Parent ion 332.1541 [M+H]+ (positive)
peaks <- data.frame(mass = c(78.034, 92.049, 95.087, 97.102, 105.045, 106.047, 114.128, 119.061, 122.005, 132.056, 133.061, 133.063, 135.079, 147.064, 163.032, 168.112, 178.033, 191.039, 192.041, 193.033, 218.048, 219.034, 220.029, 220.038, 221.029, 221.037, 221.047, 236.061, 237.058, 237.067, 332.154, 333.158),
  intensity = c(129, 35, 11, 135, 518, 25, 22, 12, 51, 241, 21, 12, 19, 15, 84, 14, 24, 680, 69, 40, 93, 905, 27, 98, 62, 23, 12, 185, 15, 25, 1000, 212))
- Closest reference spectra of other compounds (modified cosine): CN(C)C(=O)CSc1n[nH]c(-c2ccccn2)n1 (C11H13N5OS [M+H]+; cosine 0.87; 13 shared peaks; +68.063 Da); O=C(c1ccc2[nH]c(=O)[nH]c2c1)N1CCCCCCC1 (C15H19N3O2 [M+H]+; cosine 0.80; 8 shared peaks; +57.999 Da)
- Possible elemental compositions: C16H27ClNO2P (+0.1 ppm), C16H21N5OS (+0.4 ppm), C13H22ClF4N3 (+9.0 ppm); 42 CHNOPSFCl formulas within 10 ppm
- Top-ranked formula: C16H21N5OS
- In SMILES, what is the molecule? CC1CCCCC1NC(=O)CSc1n[nH]c(-c2ccccn2)n1
- Which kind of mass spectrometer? Bruker timsTOF Pro 2
- Which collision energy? stepped 20/40/60 eV
- CCS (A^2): 186.1
